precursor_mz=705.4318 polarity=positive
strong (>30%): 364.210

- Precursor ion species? [2M+Na]+
- Give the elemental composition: C19H27N5O
- The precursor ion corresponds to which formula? C38H54N10NaO2+
- Instrument: Bruker timsTOF Pro 2
- CE: 20/40/60 eV combined
- CCS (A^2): 268.8
